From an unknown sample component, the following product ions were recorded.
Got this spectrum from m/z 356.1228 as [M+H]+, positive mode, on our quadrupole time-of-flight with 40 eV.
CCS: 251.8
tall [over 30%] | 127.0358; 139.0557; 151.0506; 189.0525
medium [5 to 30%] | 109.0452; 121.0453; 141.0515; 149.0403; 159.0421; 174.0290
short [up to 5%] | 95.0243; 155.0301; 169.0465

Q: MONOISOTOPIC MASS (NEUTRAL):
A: 355.1144
Q: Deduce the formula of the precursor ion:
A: C16H17F3N3O3+
Q: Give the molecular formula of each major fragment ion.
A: 189.0525 C9H8F3O+, 159.0421 C8H6F3+, 151.0506 C7H7N2O2+, 141.0515 C8H7F2+, 139.0557 C8H8FO+, 121.0453 C8H6F+, 109.0452 C7H6F+
Q: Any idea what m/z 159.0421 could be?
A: C8H6F3+
Q: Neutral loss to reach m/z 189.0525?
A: C7H9N3O2
Q: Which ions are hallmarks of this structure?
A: 109.0452 = fluorobenzyl
Q: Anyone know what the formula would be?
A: C16H16F3N3O3
Q: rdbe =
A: 9
Q: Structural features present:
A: amide, methoxy, benzene ring, pyrazole, aryl fluoride
Q: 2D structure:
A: C(F)(F)C(NC(=O)c1cc2n(n1)CCCO2)c1ccc(OC)c(F)c1
